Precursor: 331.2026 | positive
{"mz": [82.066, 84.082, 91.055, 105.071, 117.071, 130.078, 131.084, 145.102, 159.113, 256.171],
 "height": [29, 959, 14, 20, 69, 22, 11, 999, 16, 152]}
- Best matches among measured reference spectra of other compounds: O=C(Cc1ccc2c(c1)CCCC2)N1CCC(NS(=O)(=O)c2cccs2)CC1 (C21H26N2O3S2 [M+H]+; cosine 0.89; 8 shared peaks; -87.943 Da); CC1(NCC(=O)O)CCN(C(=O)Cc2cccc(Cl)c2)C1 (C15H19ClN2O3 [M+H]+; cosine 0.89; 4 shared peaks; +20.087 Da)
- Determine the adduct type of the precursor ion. [M+H]+
- Formulas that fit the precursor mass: C11H28ClFN6O2 (+2.1 ppm), C18H31ClO3 (-2.6 ppm), C19H26N2O3 (+3.0 ppm); 25 CHNOPSFCl formulas within 10 ppm
- Elemental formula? C19H26N2O3
- Can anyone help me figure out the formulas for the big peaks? 256.171 C17H22NO+; 145.102 C11H13+; 84.082 C5H10N+
- Functional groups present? carboxylic acid; amide; secondary amine; benzene ring; pyrrolidine
- Propose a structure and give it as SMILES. CC1(NCC(=O)O)CCN(C(=O)Cc2ccc3c(c2)CCCC3)C1
- Instrument: Bruker timsTOF Pro 2
- Which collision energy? 40 eV
- Collision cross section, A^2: 183.1
